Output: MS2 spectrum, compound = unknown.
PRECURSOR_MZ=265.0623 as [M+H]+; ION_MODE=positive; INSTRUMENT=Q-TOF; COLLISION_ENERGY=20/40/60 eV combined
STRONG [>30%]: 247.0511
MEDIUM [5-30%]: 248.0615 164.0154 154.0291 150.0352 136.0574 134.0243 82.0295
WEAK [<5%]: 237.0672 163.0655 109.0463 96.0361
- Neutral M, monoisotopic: 264.0546
- Characteristic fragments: 109.0463 = fluorobenzyl
- Neutral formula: C12H9FN2O4
- Anyone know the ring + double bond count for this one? 9
- Propose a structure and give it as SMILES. Cc1cc(C(=O)Nc2ccc(F)c(C(=O)O)c2)on1
